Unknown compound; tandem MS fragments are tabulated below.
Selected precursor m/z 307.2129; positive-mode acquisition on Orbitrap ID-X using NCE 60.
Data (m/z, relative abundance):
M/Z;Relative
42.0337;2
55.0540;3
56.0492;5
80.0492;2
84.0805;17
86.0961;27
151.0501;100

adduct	[M+H]+
neutral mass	306.2056
formula	C16H26N4O2
rdbe	6
smiles	C1(CN(CC)CC)CCN(C(=O)Nc2ccn(C)c(=O)c2)C1
